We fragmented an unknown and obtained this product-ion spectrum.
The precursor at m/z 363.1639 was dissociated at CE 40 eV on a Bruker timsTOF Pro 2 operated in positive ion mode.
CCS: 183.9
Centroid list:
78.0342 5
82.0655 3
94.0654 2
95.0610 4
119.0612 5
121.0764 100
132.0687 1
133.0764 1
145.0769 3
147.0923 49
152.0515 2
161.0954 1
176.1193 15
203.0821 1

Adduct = [M+H]+
Formula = C18H20F2N4O2
Smiles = O=C(CN1CCN(c2ccccn2)CC1)Nc1ccccc1OC(F)F
Name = N-[2-(difluoromethoxy)phenyl]-2-[4-(pyridin-2-yl)piperazin-1-yl]acetamide
